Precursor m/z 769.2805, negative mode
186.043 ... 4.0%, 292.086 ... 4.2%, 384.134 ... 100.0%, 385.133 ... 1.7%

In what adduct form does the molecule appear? [2M-H]-
What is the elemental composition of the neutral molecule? C23H19N3O3
Annotated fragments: 384.134 C23H18N3O3-
Which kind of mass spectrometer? Bruker timsTOF Pro 2
Collision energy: stepped 20/40/60 eV
Collision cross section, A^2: 275.9
